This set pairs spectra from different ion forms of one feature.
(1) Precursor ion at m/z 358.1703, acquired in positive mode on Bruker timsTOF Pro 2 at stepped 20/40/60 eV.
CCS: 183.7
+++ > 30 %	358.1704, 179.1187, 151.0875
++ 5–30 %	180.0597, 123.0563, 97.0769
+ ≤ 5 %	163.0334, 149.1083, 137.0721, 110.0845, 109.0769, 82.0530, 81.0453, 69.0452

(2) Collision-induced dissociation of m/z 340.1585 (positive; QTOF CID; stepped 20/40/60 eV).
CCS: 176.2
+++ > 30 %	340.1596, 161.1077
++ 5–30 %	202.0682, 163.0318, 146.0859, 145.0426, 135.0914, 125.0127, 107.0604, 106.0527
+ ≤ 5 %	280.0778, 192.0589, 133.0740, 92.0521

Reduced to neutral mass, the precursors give 357.1630 from 358.1703 as [M+H]+; 357.1618 from 340.1585 as [M+H-H2O]+.
{"formula": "C18H23N5OS", "fragments": "from the [M+H-H2O]+ precursor, 163.0318 C8H7N2S+, 161.1077 C10H13N2+, 135.0914 C8H11N2+, 107.0604 C6H7N2+, 106.0527 C6H6N2+", "smiles": "CCn1ccnc1C1OCCCC1Nc1nc(C)nc2scc(C)c12"}
